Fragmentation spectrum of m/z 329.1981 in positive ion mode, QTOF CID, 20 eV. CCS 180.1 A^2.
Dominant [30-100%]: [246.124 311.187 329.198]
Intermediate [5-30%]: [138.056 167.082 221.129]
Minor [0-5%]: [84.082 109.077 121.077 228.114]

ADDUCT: [M+H]+
CANDIDATE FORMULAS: C11H24N10S (+0.6 ppm), C18H24N4O2 (+2.7 ppm), C17H28O6 (+6.8 ppm), C11H29FN6S2 (+8.9 ppm), C11H29N4O5P (+10.0 ppm); 29 CHNOPSFCl formulas within 10 ppm
FORMULA: C18H24N4O2
PRECURSOR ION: C18H25N4O2+
NEUTRAL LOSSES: H2O (water) to 311.187
SMILES: CCCc1nc(C(=O)N(Cc2ccccn2)C2CCNCC2)co1
NAME: N-(piperidin-4-yl)-2-propyl-N-[(pyridin-2-yl)methyl]-1,3-oxazole-4-carboxamide
